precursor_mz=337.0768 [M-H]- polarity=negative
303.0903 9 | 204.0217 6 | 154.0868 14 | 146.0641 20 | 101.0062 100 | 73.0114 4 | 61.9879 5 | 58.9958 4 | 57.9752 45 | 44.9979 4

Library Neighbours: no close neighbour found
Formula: C16H19ClN2O2S
Precursor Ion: C16H18ClN2O2S-
Fragments: 146.0641 C6H12NOS-; 73.0114 C3H5S-; 57.9752 CNS-
Groups: amide; thioether; benzene ring; aryl chloride
Smiles: CC(C)(C)NC(=O)CSCc1cc(-c2ccc(Cl)cc2)no1
Instrument: Orbitrap ID-X
Collision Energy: NCE 30
